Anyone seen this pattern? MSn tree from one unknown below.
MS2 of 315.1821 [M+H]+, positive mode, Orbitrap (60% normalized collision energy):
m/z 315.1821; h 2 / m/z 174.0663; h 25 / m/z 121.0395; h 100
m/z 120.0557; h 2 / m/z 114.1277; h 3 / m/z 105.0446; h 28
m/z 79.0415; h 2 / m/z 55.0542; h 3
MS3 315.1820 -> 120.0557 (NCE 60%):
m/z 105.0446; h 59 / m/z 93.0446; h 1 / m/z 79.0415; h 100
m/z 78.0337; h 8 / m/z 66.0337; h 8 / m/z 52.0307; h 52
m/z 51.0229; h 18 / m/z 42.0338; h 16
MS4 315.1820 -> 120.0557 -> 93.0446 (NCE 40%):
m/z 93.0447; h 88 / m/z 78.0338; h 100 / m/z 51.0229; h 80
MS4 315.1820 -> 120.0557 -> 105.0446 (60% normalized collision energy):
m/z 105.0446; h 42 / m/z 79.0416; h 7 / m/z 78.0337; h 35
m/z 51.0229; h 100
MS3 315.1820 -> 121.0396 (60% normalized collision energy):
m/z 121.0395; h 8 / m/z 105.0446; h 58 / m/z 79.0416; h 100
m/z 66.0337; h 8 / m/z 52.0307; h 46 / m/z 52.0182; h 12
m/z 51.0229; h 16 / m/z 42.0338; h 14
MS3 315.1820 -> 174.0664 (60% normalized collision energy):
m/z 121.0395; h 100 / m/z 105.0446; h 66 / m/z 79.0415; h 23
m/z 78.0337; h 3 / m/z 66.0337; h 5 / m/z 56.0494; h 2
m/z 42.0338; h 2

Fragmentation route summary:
C17H23N4O2+ -(C11H17NO2)-> C6H6N3+ -(CHN)-> C5H5N2+
C17H23N4O2+ -(C11H17NO2)-> C6H6N3+ -(HN)-> C6H5N2+
C17H23N4O2+ -(C8H15NO)-> C9H8N3O+
Which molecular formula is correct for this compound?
C17H22N4O2
Structure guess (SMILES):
CC1(C)CCN(C(=O)CCc2nc(-c3ccncc3)no2)CC1
